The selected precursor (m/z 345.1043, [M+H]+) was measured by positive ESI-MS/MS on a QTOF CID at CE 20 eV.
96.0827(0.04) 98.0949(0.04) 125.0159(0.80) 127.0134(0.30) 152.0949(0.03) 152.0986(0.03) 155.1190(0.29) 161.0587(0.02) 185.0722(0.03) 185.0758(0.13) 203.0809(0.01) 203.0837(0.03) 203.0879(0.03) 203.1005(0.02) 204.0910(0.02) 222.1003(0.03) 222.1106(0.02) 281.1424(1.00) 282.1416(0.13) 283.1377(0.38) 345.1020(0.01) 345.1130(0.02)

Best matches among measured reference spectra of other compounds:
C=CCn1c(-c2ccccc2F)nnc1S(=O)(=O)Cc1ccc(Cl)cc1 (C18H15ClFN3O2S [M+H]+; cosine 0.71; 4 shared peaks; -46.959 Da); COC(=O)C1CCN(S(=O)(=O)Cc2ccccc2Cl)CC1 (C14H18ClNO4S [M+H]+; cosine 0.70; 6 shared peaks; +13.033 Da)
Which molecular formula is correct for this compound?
C15H21ClN2O3S
Substructure-indicative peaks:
125.0159 = chlorobenzyl
Translate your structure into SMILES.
CC(=O)NCC1CCN(S(=O)(=O)Cc2ccccc2Cl)CC1
